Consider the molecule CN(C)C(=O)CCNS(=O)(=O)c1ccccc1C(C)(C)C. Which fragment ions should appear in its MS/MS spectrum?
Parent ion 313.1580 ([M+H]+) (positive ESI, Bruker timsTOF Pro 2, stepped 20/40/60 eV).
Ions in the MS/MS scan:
30-100%: [91.054 313.159 [C15H25N2O3S+]]
5-30%: [100.076 [C5H10NO+] 105.070 123.027 179.049 181.069 [C10H13OS+] 226.090 [C11H16NO2S+]]
0-5%: [65.039 70.065 [C4H8N+] 72.045 [C3H6NO+] 137.038 [C3H9N2O2S+] 197.064 [C10H13O2S+]]
